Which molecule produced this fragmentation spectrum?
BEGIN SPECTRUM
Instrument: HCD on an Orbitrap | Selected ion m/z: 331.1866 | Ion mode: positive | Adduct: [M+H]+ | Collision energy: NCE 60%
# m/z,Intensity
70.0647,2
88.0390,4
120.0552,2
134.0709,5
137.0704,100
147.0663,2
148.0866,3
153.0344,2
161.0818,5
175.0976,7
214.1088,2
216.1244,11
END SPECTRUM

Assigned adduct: [M+H]+. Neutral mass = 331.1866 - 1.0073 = 330.1793 Da.
Note: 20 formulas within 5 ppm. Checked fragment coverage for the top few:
C15H26N2O6 +0.7 ppm, 73%
C16H22N6O2 -3.3 ppm, 97%
C16H27FN2O2S +4.8 ppm, 75%
m/z 216.1244 unexplained by C16H27FN2O2S; explained by C16H22N6O2 as C11H14N5+.
The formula C16H22N6O2 best accounts for the observed fragments, at -3.3 ppm and RDBE 9.
The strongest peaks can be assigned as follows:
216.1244 C11H14N5+, loss of C5H9NO2
175.0976 C9H11N4+, loss of C7H12N2O2
161.0818 C8H9N4+, loss of C8H14N2O2
137.0704 C7H9N2O+, loss of C9H14N4O
134.0709 C7H8N3+, loss of C9H15N3O2
Pieces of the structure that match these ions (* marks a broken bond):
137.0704 *C(=O)c1c(C)nn(C)c1C
134.0709 *c1cnn(C2CCN(*)C2)c1
Hence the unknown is CC(=O)Nc1cnn(C2CCN(C(=O)c3c(C)nn(C)c3C)C2)c1, corresponding to C16H22N6O2.
